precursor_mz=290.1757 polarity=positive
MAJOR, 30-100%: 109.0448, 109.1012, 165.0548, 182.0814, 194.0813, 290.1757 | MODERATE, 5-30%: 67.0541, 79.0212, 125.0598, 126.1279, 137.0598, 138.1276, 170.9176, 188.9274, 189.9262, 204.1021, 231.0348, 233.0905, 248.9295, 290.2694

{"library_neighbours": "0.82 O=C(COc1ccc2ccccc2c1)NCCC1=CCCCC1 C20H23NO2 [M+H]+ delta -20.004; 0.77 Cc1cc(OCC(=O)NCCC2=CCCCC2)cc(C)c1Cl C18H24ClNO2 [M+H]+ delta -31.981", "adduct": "[M+H-H2O]+", "candidate_formulas": "C17H25NO4 (+2.1 ppm), C18H21N5 (-2.3 ppm), C12H26ClN5O2 (+4.8 ppm); 8 CHNOPSFCl formulas within 5 ppm", "formula": "C17H25NO4", "rdbe": "6", "smiles": "COc1cccc(OCC(=O)NCC(O)C2CCCCC2)c1", "instrument": "Orbitrap ID-X", "collision_energy": "NCE 20"}
